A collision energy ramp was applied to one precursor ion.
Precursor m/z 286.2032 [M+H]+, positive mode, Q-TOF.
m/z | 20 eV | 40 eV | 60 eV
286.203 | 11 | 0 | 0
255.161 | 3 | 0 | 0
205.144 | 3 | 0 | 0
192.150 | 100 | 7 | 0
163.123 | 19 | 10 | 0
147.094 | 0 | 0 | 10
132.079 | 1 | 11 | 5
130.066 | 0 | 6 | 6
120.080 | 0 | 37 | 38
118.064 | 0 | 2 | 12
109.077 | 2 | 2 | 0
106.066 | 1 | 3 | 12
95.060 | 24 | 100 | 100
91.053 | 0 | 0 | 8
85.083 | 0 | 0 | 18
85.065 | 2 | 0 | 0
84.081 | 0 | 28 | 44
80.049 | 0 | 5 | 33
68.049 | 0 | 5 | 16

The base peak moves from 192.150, C11H18N3+, at the lowest energy to 95.060, C5H7N2+, at the highest.
List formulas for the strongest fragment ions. 192.150 C11H18N3+, 163.123 C10H15N2+, 132.079 C9H10N+, 120.080 C8H10N+, 118.064 C8H8N+, 106.066 C7H8N+, 95.060 C5H7N2+, 84.081 C5H10N+
Empirical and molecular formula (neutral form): C16H23N5
Deduced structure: n1[nH]cc(CNCC2CCN(C)C2c2cccnc2)c1C
Compound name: [(3-methyl-1H-pyrazol-4-yl)methyl]({[(2R,3S)-1-methyl-2-(pyridin-3-yl)pyrrolidin-3-yl]methyl})amine
